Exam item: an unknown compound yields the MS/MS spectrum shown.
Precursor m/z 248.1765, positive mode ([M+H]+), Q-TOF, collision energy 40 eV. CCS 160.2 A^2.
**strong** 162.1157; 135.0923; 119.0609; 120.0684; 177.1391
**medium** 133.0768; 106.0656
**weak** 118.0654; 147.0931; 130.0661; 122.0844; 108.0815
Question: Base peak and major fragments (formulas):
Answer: 177.1391 C11H17N2+; 162.1157 C10H14N2+; 135.0923 C8H11N2+; 120.0684 C7H8N2+; 119.0609 C7H7N2+
Question: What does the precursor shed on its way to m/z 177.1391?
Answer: C3H5NO
Question: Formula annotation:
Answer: C14H21N3O
Question: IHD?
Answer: 6
Question: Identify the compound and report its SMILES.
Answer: CNCC(=O)N1CC(C)CN(C)c2ccccc21
